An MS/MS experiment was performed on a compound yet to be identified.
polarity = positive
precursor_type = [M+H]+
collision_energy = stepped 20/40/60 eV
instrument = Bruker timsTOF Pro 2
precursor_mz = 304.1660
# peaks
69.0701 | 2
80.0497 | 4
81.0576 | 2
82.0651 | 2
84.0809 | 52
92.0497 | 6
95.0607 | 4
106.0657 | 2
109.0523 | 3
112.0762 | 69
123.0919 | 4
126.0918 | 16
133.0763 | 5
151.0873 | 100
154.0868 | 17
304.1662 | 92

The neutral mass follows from [M+H]+ as 304.1660 - 1.0073 = 303.1587 Da.
Formula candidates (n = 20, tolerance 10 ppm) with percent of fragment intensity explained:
C9H21N9OS -0.8 ppm, 100%
C16H21N3O3 +1.4 ppm, 100%
C10H22N7O2P +4.8 ppm, 100%
Coverage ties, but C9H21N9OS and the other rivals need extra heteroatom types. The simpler C16H21N3O3 is right (+1.4 ppm; RDBE 8).
Breaking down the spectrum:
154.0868 C8H12NO2+, loss of C8H10N2O
151.0873 C8H11N2O+, loss of C8H11NO2
133.0763 C8H9N2+, loss of C8H13NO3
126.0918 C7H12NO+, loss of C9H10N2O2
123.0919 C7H11N2+, loss of C9H11NO3
112.0762 C6H10NO+, loss of C10H12N2O2
92.0497 C6H6N+, loss of C10H16N2O3
84.0809 C5H10N+, loss of C11H12N2O3; tetrahydropyridinium (piperidine type)
80.0497 C5H6N+, loss of C11H16N2O3
For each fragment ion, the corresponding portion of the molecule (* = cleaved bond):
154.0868 *C(=O)C1CCCN(C(C)=O)C1
151.0873 *N1CCOc2nc(C)ccc21
126.0918 *C1CCCN(C(C)=O)C1
92.0497 *c1ccc(C)nc1*
Pretty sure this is CC(=O)N1CCCC(C(=O)N2CCOc3nc(C)ccc32)C1 - formula checks out as C16H21N3O3.
Configuration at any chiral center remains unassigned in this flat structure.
